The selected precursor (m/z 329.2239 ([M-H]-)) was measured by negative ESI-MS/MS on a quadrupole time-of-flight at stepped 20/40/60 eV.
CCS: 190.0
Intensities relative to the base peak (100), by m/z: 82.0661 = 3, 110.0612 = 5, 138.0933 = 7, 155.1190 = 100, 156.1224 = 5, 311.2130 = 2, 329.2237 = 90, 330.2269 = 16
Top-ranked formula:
C20H30N2O2
Which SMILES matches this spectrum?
CCNC(=O)C1(NC(=O)CC(C)c2ccc(CC)cc2)CCCC1
